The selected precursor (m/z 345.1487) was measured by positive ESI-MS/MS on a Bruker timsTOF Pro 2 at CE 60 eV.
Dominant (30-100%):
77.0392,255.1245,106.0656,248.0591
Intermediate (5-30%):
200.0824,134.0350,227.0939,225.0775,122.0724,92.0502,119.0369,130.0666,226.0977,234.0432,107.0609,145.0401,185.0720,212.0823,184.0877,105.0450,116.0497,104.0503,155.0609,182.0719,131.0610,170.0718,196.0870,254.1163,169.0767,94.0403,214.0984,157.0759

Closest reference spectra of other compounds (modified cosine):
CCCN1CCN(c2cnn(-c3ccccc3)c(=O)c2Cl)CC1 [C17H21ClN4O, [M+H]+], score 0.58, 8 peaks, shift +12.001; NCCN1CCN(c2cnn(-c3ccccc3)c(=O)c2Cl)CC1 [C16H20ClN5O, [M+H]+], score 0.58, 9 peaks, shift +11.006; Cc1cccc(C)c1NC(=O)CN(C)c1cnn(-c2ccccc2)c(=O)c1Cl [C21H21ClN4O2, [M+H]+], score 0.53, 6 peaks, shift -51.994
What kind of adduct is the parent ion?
[M+H]+
Formula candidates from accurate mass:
C18H21ClN4O (+3.0 ppm), C13H27ClFN2O3P (-5.1 ppm), C10H22F2N6O3S (-8.1 ppm); 70 CHNOPSFCl formulas within 10 ppm
State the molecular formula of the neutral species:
C18H21ClN4O
Main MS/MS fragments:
255.1245 C14H15N4O+; 248.0591 C12H11ClN3O+; 225.0775 C12H9N4O+; 200.0824 C11H10N3O+; 134.0350 C6H4N3O+; 106.0656 C7H8N+; 92.0502 C6H6N+; 77.0392 C6H5+
Write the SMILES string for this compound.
n1(-c2ccccc2)ncc(N2CCN(CC(=C)C)CC2)c(Cl)c1=O
